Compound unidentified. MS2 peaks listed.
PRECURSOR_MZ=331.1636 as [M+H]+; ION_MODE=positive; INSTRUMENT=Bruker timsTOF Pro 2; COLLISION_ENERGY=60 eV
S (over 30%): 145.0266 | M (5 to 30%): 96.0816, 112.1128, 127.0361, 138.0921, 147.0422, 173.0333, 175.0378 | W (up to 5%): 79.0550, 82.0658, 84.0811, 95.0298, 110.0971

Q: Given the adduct [M+H]+, what is the neutral mass? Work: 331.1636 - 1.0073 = 330.1563 Da.
Mass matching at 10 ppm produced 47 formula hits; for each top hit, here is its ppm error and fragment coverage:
C11H19FN8O3 -0.3 ppm, 100%
C13H22F4N2O3 -1.0 ppm, 100%
C16H21F3N2O2 +2.5 ppm, 100%
C14H18N8O2 +3.2 ppm, 99%
Tied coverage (C16H21F3N2O2 / C11H19FN8O3). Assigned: C16H21F3N2O2 | +2.5 ppm | RDBE 6
Going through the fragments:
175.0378 C8H6F3O+, loss of C8H16N2O
147.0422 C7H6F3+, loss of C9H16N2O2
145.0266 C7H4F3+, loss of C9H18N2O2
112.1128 C7H14N+, loss of C9H8F3NO2
96.0816 C6H10N+, loss of C10H12F3NO2
Annotation: CC(N)C1CCCN(C(=O)COc2cccc(C(F)(F)F)c2)C1, C16H21F3N2O2
